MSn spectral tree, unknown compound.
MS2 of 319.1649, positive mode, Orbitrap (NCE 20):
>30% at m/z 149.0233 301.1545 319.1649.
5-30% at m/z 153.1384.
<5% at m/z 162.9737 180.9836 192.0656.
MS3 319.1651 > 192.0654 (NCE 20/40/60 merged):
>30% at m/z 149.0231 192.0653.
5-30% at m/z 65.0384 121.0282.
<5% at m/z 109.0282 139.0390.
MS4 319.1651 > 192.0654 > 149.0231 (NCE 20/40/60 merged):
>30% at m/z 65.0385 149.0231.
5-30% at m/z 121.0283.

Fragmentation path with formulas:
C17H23N2O4+ -(C7H13NO)-> C10H10NO3+ -(C2H5N)-> C8H5O3+
Adduct	[M+H]+
Formula	C17H22N2O4
Smiles	O=C(c1ccc2c(c1)OCO2)N1CCN(CC(O)C2CC2)CC1
